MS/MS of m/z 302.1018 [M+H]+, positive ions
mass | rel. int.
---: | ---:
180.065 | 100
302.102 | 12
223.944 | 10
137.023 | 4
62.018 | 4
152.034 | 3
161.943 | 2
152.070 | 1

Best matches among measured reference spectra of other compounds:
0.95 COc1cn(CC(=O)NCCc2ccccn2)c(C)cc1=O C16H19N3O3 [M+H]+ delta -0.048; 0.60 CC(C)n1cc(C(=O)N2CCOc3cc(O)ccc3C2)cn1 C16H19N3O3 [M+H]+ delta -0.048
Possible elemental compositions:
C14H17F2NO2S (-0.9 ppm), C16H15NO5 (-1.7 ppm), C10H16N5O4P (+1.8 ppm); 20 CHNOPSFCl formulas within 5 ppm
Best-fit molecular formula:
C16H15NO5
Which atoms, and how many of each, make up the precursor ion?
C16H16NO5+
Exercise: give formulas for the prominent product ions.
180.065 C9H10NO3+; 152.034 C7H6NO3+; 137.023 C7H5O3+
Functional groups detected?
ester; aniline nitrogen; benzene ring
What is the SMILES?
CCOC(=O)c1ccc(Oc2ccc3c(c2)OCO3)c(N)c1
MS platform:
Orbitrap ID-X
Energy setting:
20% (normalized)
